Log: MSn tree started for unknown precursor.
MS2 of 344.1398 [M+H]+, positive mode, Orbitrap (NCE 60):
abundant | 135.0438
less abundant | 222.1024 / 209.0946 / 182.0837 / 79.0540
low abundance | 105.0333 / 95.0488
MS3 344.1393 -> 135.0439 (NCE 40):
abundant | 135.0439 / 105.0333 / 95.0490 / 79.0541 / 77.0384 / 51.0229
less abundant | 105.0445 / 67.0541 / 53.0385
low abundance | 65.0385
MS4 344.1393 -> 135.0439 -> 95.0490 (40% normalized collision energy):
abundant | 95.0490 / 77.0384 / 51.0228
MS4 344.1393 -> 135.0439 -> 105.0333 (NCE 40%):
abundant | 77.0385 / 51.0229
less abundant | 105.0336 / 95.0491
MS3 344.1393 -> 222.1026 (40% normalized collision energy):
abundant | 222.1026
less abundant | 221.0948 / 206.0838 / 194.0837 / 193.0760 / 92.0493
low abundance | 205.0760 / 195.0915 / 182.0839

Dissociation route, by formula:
C21H18N3O2+ -(C13H11N3)-> C8H7O2+ -(C2O)-> C6H7O+
C21H18N3O2+ -(C13H11N3)-> C8H7O2+ -(CH2O)-> C7H5O+
C21H18N3O2+ -(C7H6O2)-> C14H12N3+
Determine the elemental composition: C21H17N3O2. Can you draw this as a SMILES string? c1cc(NCc2ccc3c(c2)OCO3)cc(-c2nc3ccccc3[nH]2)c1.
